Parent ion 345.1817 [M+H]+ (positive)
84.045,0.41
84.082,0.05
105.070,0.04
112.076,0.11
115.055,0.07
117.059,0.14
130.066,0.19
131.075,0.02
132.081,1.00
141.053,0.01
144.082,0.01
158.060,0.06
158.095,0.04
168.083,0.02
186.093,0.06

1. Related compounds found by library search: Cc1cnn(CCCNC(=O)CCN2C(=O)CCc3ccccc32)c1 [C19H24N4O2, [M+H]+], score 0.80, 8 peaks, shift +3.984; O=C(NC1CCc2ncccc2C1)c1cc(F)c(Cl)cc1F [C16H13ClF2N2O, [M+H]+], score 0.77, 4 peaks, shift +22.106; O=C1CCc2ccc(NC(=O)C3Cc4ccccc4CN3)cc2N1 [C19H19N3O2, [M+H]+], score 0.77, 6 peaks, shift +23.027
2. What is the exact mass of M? 344.1736
3. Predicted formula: C19H24N2O4
4. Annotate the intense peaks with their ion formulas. 132.081 C9H10N+; 130.066 C9H8N+; 84.045 C4H6NO+
5. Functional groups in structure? ester; amide; lactam; benzene ring
6. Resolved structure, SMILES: CCOC(=O)C1CCN(C(=O)C2CC(=O)N(CC)C2)c2ccccc21
7. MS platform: Bruker timsTOF Pro 2
8. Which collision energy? 60 eV
9. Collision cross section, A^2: 258.9
